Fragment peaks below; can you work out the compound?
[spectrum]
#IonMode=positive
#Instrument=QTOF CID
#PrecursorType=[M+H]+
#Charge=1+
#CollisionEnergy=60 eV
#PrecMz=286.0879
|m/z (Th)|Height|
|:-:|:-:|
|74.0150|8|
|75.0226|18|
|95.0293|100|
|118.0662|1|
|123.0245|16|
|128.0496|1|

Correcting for [M+H]+, the parent compound comes out at 286.0879 - 1.0073 = 285.0806 Da.
34 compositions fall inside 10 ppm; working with C16H12FNO3 (+1.8 ppm; RDBE 11).
MS2 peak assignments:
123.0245 C7H4FO+, loss of C9H9NO2
95.0293 C6H4F+, loss of C10H9NO3
75.0226 C6H3+, loss of C10H10FNO3
74.0150 C6H2+, loss of C10H11FNO3
So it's O=C(O)c1ccc2c(c1)CCN2C(=O)c1cccc(F)c1, which fits C16H12FNO3.
